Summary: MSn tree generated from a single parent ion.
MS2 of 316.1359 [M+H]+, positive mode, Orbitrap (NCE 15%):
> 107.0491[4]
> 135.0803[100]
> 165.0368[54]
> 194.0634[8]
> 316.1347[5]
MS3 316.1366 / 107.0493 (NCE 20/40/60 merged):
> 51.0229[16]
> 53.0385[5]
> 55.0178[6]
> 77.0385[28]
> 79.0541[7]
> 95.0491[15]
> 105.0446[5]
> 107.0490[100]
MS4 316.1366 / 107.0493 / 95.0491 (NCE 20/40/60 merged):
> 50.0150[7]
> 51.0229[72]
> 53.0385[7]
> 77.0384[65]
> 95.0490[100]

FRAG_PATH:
C18H22NO2S+, minus C11H15NOS gives C7H7O+, minus C gives C6H7O+
1. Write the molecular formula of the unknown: C18H21NO2S
2. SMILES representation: c1c(C(=O)NCc2ccc(OCC)cc2)sc2c1CCCC2
